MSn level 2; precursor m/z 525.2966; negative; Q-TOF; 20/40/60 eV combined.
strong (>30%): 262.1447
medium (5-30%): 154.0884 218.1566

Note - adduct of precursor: [2M-H]-. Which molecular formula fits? C15H21NO3. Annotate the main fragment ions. 262.1447 C15H20NO3-, 218.1566 C14H20NO-, 154.0884 C8H12NO2-. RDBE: 6. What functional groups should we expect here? carboxylic acid, amide, pyrrolidine. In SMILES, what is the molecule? O=C(C1CC2CC2C1)N1CC2CCCC2(C(=O)O)C1.
